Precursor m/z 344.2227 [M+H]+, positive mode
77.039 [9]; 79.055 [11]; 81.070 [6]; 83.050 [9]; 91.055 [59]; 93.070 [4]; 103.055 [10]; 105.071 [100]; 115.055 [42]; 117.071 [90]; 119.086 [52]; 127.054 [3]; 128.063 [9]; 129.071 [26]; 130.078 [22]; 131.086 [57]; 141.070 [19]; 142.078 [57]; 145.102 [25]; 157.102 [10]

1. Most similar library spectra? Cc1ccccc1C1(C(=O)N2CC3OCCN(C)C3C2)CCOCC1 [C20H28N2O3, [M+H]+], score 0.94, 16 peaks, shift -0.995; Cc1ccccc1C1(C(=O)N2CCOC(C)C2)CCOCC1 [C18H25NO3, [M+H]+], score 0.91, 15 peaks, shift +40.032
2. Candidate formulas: C18H30FNO4 (-1.3 ppm), C21H29NO3 (+2.0 ppm), C19H26FN5 (-5.2 ppm), C16H29F4NO2 (+5.8 ppm), C19H28F3NO (+9.1 ppm); 20 CHNOPSFCl formulas within 10 ppm
3. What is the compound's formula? C21H29NO3
4. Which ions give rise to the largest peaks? 117.071 C9H9+, 105.071 C8H9+, 91.055 C7H7+
5. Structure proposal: Cc1ccccc1C1(C(=O)N2CCOC(C3CCC3)C2)CCOCC1
6. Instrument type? Bruker timsTOF Pro 2
7. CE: 60 eV
8. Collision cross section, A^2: 176.8
